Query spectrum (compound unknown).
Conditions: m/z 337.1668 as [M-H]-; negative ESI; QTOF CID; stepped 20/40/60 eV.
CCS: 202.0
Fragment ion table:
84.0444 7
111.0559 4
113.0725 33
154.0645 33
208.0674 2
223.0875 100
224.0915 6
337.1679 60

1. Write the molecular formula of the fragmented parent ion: C19H21N4O2-
2. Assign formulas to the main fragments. 223.0875 C14H11N2O-; 113.0725 C5H9N2O-; 111.0559 C5H7N2O-; 84.0444 C4H6NO-
3. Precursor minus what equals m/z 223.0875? C5H10N2O
4. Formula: C19H22N4O2
5. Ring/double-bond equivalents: 11
6. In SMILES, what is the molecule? CC(NC(=O)N1CCNC(=O)C1C)c1ccc(-c2ccncc2)cc1
